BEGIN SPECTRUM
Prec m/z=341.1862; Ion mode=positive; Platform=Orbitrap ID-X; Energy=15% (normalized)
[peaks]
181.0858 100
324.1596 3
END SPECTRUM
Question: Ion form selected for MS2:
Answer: [M+H]+
Question: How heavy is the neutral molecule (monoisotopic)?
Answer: 340.1787
Question: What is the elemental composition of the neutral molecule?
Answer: C20H24N2O3
Question: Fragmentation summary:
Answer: 181.0858 C10H13O3+
Question: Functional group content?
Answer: methoxy, secondary amine, benzene ring, indole
Question: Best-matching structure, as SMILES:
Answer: c1(OC)cc(CNCCc2c[nH]c3ccccc23)c(OC)cc1OC
